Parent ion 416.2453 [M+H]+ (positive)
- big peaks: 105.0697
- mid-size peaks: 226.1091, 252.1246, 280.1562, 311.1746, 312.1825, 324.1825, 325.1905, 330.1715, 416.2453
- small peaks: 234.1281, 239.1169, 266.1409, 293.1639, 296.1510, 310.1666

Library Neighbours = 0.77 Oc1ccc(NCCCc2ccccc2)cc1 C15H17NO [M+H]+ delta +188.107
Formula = C25H29N5O
Fragments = 330.1715 C20H20N5+, 325.1905 C18H23N5O+, 312.1825 C17H22N5O+, 311.1746 C17H21N5O+, 280.1562 C16H18N5+, 252.1246 C14H14N5+, 226.1091 C12H12N5+, 105.0697 C8H9+
Rdbe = 14
Smiles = COCC1CCN(c2nnc(-c3cn(C)c4ccccc34)n2CCc2ccccc2)C1
Instrument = Orbitrap ID-X
Collision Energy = NCE 45%
